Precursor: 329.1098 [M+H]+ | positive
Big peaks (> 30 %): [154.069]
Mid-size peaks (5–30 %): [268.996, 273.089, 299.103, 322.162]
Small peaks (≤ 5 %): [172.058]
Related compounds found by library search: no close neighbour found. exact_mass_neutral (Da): 328.1028. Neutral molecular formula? C13H20N4O2S2. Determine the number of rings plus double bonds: 6. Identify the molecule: 1-ethyl-N-[2-(4-methyl-1,3-thiazol-2-yl)butan-2-yl]-1H-pyrazole-4-sulfonamide. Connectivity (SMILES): n1cc(S(=O)(=O)NC(C)(CC)c2nc(C)cs2)cn1CC. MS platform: Bruker timsTOF Pro 2. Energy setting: 20 eV. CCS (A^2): 249.6.
